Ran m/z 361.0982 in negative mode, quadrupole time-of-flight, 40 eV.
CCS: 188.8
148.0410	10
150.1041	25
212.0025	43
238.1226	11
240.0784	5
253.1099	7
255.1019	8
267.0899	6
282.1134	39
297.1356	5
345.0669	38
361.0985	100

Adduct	[M-H]-
Neutral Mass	362.1049
Formula	C16H18N4O4S
Groups	sulfonamide, benzene ring, pyrimidine
Smiles	Cn1c(=O)oc2cc(S(=O)(=O)Nc3cnc(C(C)(C)C)nc3)ccc21
Name	N-(2-tert-butylpyrimidin-5-yl)-3-methyl-2-oxo-2,3-dihydro-1,3-benzoxazole-6-sulfonamide
